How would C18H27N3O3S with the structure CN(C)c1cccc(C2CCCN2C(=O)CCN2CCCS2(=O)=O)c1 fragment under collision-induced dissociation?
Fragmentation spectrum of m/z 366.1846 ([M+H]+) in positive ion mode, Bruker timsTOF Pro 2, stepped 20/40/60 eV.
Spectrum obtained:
70.065 <35> C4H8N+ | 129.070 <31> C10H9+ | 132.081 <51> C9H10N+ | 134.027 <376> C4H8NO2S+ | 144.081 <106> C10H10N+ | 146.096 <33> C10H12N+ | 158.096 <109> C11H12N+ | 159.104 <227> C11H13N+ | 172.112 <50> C12H14N+ | 174.128 <606> C12H16N+ | 191.155 <69> C12H19N2+ | 366.185 <1000> C18H28N3O3S+
CCS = 180.1
